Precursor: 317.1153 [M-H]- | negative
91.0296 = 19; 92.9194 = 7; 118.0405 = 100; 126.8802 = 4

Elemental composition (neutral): C17H14N6O. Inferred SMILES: Cc1cc(NC(=O)c2ccc3nccn3n2)n(-c2ccccc2)n1. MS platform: Orbitrap ID-X. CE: 60% (normalized).
